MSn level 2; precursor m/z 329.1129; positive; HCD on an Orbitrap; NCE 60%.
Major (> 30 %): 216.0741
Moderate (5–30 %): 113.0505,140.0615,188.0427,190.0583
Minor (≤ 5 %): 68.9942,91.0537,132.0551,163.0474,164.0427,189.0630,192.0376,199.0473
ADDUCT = [M+H]+
FORMULA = C13H12F4N6
FRAGMENTS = 216.0741 C9H9F3N3+, 190.0583 C7H7F3N3+, 188.0427 C7H5F3N3+, 164.0427 C5H5F3N3+, 140.0615 C6H7FN3+
RDBE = 9
NAME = 3-[4-(5-Fluoropyrimidin-4-yl)piperazin-1-yl]-6-(trifluoromethyl)pyridazine
SMILES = Fc1cncnc1N1CCN(c2ccc(C(F)(F)F)nn2)CC1
